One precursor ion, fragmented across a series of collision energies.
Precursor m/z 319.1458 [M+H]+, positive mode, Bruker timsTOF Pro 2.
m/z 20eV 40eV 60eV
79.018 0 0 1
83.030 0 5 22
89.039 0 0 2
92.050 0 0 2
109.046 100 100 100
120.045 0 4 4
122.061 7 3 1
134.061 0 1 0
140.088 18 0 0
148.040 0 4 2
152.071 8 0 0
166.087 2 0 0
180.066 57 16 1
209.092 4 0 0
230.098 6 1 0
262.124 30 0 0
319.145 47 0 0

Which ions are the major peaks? 180.066 C9H10NO3+; 140.088 C8H11FN+; 109.046 C7H6F+
What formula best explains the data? C17H19FN2O3
Predicted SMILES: COC(=O)c1c(C)[nH]c(C(=O)N(C)Cc2ccc(F)cc2)c1C
